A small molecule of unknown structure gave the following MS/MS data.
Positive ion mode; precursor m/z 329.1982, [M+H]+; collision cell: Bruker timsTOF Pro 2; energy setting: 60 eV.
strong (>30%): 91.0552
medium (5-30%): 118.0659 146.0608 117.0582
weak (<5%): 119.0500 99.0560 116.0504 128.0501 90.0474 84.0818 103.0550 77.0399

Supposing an [M+H]+ ion, M works out to 329.1982 - 1.0073 = 328.1909 Da.
28 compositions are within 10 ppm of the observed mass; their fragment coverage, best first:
C18H24N4O2 +3.0 ppm, 99%
C11H21FN10O +7.7 ppm, 98%
C15H28N4O2S -7.2 ppm, 93%
C15H25FN4O3 -0.4 ppm, 91%
C16H29N2O3P -2.0 ppm, 91%
Note: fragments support C18H24N4O2 best. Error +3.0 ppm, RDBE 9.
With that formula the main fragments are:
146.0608 C9H8NO+, loss of C9H17N3O
119.0500 C8H7O+, loss of C10H18N4O
118.0659 C8H8N+, loss of C10H17N3O2
117.0582 C8H7N+, loss of C10H18N3O2
91.0552 C7H7+, loss of C11H18N4O2; benzyl/tropylium
Bond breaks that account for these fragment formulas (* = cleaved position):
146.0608 *Cc1ccc(CNC(*)=O)cc1
118.0659 *Cc1ccc(CN*)cc1
117.0582 *Cc1ccc(CN*)cc1
On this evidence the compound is 3-ethyl-N-({4-[(piperidin-1-yl)methyl]phenyl}methyl)-1,2,4-oxadiazole-5-carboxamide (C18H24N4O2), SMILES CCc1noc(C(=O)NCc2ccc(CN3CCCCC3)cc2)n1.
